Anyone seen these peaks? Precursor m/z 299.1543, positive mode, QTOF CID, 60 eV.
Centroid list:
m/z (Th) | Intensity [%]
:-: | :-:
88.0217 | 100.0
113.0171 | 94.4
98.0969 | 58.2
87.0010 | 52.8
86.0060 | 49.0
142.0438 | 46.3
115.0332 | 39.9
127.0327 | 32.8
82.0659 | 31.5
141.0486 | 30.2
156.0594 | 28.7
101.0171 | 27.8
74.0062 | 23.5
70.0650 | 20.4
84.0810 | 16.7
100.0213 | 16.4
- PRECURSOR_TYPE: [M+H]+
- What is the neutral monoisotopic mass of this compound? 298.1463
- Annotated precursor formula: C13H23N4O2S+
- Exercise: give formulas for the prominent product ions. 142.0438 C5H8N3S+; 141.0486 C6H9N2S+; 127.0327 C5H7N2S+; 115.0332 C4H7N2S+; 113.0171 C4H5N2S+; 98.0969 C6H12N+; 87.0010 C2H3N2S+; 82.0659 C5H8N+
- Annotate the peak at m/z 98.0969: C6H12N+
- To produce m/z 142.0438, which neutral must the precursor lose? C8H15NO2
- Which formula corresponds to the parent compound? C13H22N4O2S
- Ring/double-bond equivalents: 5
- What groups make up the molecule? carboxylic acid; tertiary amine; aniline nitrogen
- Report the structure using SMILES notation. CCc1nsc(N2CCCN(C(CC)C(=O)O)CC2)n1
